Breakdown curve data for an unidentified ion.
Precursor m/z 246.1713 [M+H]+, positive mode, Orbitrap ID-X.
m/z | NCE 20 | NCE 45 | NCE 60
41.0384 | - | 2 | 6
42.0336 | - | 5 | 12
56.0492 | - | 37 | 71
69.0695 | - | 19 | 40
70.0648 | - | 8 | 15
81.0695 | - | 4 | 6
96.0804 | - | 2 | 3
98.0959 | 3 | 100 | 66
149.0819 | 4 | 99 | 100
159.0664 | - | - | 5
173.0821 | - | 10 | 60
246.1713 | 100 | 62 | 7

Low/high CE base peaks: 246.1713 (C13H20N5+) / 149.0819 (C7H9N4+).
fragments	173.0821 C9H9N4+, 149.0819 C7H9N4+, 98.0959 C6H12N+, 70.0648 C4H8N+, 69.0695 C5H9+, 56.0492 C3H6N+, 42.0336 C2H4N+
formula	C13H19N5
smiles	CC1CCNCC1N(C)c1ncnc2[nH]ccc12
